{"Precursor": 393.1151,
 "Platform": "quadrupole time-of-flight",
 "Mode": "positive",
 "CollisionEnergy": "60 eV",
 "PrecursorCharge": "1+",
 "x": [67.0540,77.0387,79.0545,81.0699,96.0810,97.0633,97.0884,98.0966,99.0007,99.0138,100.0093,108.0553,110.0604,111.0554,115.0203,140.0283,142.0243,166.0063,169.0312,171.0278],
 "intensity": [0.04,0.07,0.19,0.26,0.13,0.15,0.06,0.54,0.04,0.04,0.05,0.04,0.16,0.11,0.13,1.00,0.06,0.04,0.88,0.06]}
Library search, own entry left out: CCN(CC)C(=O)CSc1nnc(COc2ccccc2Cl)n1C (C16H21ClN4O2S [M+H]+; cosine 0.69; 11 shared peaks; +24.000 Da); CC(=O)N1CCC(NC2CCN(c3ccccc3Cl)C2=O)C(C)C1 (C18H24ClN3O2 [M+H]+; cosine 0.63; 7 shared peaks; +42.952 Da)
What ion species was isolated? [M+H]+
Possible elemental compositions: C13H18F2N6O4S (0.0 ppm), C18H21ClN4O2S (+1.1 ppm), C9H17F4N8O3P (-4.9 ppm), C11H20N8O4S2 (+7.5 ppm); 171 CHNOPSFCl formulas within 10 ppm
Top-ranked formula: C18H21ClN4O2S
Fragment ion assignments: 140.0283 C5H6N3S+, 110.0604 C6H8NO+, 98.0966 C6H12N+, 97.0884 C6H11N+, 96.0810 C6H10N+, 81.0699 C6H9+, 79.0545 C6H7+, 77.0387 C6H5+
What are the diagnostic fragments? 77.0387 = phenyl
Which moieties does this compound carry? amide; thioether; benzene ring; aryl chloride
Write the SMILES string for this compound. CN(C(=O)CSc1nnc(COc2ccccc2Cl)n1C)C1=CCCC1
